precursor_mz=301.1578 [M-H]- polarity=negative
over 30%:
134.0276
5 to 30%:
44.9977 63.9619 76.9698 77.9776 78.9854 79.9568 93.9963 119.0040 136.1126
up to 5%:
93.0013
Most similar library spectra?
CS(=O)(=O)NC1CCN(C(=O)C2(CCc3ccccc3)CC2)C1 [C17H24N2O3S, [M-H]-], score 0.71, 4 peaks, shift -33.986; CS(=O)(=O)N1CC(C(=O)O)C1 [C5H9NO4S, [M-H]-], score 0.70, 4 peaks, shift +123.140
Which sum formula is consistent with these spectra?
C14H26N2O3S
Tentative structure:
CC(C)(NS(C)(=O)=O)C(=O)N1CCC2(CCCC2)CC1
Instrument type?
Orbitrap ID-X
Which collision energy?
NCE 60%
